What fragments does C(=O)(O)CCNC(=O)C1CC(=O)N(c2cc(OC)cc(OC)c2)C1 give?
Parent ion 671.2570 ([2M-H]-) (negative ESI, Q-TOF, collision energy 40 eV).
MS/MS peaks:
HIGH (>30%):
182.046 [C8H8NO4-] / 335.125 [C16H19N2O6-]
MID (5-30%):
98.024 [C4H4NO2-] / 110.025 [C5H4NO2-] / 170.046 [C7H8NO4-] / 263.104 [C13H15N2O4-]
